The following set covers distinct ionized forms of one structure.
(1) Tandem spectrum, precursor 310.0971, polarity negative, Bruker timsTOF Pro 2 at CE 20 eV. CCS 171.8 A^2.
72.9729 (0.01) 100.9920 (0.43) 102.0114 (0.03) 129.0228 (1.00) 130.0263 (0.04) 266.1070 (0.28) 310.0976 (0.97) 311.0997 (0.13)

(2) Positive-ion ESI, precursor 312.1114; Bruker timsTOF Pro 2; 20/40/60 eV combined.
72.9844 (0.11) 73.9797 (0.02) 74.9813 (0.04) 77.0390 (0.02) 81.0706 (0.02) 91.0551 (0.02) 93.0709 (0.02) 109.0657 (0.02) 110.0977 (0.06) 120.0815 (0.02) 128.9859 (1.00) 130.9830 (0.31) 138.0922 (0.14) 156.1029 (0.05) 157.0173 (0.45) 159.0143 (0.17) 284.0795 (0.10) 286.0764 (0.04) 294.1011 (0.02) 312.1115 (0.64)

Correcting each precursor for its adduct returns 311.1044 from 310.0971 as [M-H]-; 311.1041 from 312.1114 as [M+H]+.
FORMULA: C14H18ClN3O3
FRAGMENTS: from the [M-H]- precursor, 266.1070 C13H17ClN3O-, 129.0228 C5H6ClN2-, 100.9920 C3H2ClN2-
SMILES: CCn1ncc(Cl)c1C(=O)N1CC(C(=O)O)C(C2CC2)C1
